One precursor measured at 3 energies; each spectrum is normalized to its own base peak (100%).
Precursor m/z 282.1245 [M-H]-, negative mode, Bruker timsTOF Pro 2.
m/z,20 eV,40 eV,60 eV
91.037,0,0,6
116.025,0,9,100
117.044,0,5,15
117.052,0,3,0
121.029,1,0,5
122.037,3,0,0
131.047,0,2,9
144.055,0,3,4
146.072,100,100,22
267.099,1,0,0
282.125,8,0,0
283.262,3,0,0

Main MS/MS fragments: 146.072 C8H8N3-; 117.044 C7H5N2-
Which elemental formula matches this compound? C16H17N3O2
Resolved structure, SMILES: COc1ccc(CN(C)c2nc(C)ccc2C#N)cc1O
